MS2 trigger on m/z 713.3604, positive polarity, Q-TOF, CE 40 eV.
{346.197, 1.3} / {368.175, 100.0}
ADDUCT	[2M+Na]+
FORMULA	C19H24FN3O2
